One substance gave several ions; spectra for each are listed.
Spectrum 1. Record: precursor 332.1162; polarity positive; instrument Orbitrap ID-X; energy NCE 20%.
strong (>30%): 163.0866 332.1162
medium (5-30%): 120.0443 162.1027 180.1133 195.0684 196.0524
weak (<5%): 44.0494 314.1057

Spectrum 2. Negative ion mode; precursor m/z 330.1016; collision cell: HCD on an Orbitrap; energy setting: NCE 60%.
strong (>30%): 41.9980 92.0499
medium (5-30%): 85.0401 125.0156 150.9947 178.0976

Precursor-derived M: 331.1089 from 332.1162 as [M+H]+; 331.1089 from 330.1016 as [M-H]-.
Formula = C17H18ClN3O2
Fragments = from the [M-H]- precursor, 92.0499 C6H6N-; 85.0401 C3H5N2O-; 41.9980 CNO-
Smiles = Cc1ccc(C(=O)NCCNC(=O)Cc2ccc(Cl)cc2)cn1
